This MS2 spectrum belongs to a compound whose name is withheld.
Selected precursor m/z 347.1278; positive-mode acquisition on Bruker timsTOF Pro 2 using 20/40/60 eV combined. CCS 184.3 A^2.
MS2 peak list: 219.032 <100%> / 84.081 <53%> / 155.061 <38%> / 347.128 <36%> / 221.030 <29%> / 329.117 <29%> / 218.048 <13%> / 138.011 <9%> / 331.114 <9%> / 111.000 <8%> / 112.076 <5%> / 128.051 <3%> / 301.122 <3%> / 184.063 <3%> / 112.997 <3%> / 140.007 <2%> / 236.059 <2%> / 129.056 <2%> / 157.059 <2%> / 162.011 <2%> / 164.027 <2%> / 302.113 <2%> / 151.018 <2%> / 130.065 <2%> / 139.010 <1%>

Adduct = [M+H]+
Formula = C17H19ClN4O2
Smiles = C1(NC(=O)c2nn(-c3ccccc3Cl)cc2C)CCCCNC1=O
